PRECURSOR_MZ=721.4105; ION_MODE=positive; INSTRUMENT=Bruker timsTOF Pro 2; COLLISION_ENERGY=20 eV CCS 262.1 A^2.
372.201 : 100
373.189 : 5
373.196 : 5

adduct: [2M+Na]+
neutral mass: 349.2114
formula: C17H27N5O3
fragments: 372.201 C17H27N5NaO3+
rdbe: 7
